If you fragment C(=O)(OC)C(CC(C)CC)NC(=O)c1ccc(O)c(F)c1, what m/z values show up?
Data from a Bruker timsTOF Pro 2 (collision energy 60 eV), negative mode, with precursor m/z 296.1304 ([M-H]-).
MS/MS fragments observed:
m/z:
89.0036,90.0113,91.0192,110.0177,111.0252,136.0204,138.0120,178.0316
abundance:
8,7,8,100,47,10,5,3
